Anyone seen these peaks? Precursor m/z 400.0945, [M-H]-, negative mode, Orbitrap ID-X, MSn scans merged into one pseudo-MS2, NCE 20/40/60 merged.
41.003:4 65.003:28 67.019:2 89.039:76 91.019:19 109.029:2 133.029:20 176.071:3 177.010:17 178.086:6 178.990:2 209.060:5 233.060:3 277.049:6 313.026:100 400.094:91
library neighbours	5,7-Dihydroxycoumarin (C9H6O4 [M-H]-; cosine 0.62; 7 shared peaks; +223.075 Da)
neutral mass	401.1030
candidate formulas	C14H16F5N3O5 (+1.9 ppm), C20H17F2N3O2S (+2.0 ppm), C15H25Cl2NO7 (+2.4 ppm), C21H20ClNO5 (-3.1 ppm); 88 CHNOPSFCl formulas within 5 ppm
formula	C21H20ClNO5
fragments	313.026 C17H10ClO4-, 277.049 C17H9O4-, 209.060 C14H9O2-, 133.029 C8H5O2-, 41.003 C2HO-
smiles	CN1CCC(c2c(O)cc(O)c3c(=O)cc(-c4ccccc4Cl)oc23)C1CO
name	riviciclib
